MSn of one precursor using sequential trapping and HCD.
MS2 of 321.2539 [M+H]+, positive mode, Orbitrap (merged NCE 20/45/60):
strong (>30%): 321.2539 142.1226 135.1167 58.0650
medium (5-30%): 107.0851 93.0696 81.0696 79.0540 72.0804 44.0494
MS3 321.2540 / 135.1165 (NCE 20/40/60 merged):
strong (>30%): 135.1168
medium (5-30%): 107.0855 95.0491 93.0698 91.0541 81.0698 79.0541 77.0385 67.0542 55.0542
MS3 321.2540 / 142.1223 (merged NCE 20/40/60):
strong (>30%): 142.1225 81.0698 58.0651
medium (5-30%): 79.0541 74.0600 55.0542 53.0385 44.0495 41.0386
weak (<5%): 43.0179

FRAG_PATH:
C19H33N2O2+, minus C9H18N2O2 gives C10H15+
C19H33N2O2+, minus C11H17NO gives C8H16NO+
Identify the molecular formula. C19H32N2O2
Propose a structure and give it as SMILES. CN(CC(=O)NC12CC3CC(CC(C3)C1)C2)CC1CCCC1O
